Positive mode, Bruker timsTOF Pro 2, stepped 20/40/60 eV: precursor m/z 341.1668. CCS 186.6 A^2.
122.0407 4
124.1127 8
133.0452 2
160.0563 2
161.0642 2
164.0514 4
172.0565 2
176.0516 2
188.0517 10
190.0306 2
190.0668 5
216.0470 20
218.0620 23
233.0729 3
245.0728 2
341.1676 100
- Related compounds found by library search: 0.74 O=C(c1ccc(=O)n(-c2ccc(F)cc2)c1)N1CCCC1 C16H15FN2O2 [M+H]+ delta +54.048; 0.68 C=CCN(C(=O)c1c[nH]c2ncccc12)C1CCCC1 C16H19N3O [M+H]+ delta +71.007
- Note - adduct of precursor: [M+H]+
- Formula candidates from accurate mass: C21H25O2P (+0.9 ppm), C20H21FN2O2 (+2.4 ppm), C15H22ClFN6 (+4.9 ppm), C15H21F5N2O (+6.2 ppm); 46 CHNOPSFCl formulas within 10 ppm
- Identify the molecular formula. C20H21FN2O2
- Neutral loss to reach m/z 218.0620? C8H13N
- Identify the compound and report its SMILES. O=C(c1ccc(=O)n(-c2ccc(F)cc2)c1)N1CCC2CCCCC21
